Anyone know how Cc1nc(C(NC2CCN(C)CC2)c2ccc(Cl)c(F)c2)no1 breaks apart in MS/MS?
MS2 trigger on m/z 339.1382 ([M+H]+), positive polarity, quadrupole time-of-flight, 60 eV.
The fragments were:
m 5-30% | 82.065 [C5H8N+] / 96.081 [C6H10N+] / 116.050 / 128.991 [C6H3ClF+] / 143.006 [C7H5ClF+] / 183.013 [C8H5ClFN2+]
s 30-100% | 70.065 [C4H8N+] / 98.097 [C6H12N+] / 153.999 [C8H4ClF+] / 183.996
Ion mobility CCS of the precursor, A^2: 180.2
